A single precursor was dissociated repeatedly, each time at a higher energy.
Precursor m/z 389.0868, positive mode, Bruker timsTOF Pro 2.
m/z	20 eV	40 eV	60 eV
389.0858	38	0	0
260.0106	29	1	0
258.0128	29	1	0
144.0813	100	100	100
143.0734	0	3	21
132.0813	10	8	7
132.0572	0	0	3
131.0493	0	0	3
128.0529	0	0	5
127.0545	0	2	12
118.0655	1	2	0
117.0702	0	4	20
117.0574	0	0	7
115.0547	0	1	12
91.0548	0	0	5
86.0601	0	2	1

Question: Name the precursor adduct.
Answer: [M+H]+
Question: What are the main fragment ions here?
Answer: 258.0128 C10H13BrNO2+; 144.0813 C10H10N+; 143.0734 C10H9N+; 127.0545 C10H7+; 117.0702 C9H9+; 115.0547 C9H7+
Question: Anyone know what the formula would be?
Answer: C19H21BrN2O2
Question: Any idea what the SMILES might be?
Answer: OC(CNCCc1c[nH]c2ccccc12)COc1cccc(Br)c1
Question: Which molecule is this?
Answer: 1-(3-bromophenoxy)-3-{[2-(1H-indol-3-yl)ethyl]amino}propan-2-ol
